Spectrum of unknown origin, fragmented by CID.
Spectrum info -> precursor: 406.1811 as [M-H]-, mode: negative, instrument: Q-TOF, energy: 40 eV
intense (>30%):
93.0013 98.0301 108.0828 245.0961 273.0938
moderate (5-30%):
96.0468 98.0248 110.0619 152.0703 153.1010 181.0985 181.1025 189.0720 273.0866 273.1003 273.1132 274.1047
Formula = C20H29N3O4S
Smiles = CCc1ccccc1N1CC(C(=O)NC2CCN(S(=O)(=O)CC)CC2)CC1=O
